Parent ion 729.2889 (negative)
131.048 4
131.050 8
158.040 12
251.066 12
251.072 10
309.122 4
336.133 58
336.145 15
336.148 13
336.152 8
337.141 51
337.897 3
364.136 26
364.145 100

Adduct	[2M-H]-
Formula	C19H19N5O3
Fragments	336.148 C18H18N5O2-, 251.072 C16H11O3-, 131.050 C9H7O-
Groups	amide, benzene ring
Smiles	O=C(Nc1ccc(-n2cnnn2)cc1)c1ccc(OCC2CCCO2)cc1
Instrument	Bruker timsTOF Pro 2
Collision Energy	20/40/60 eV combined
Ccs	280.3
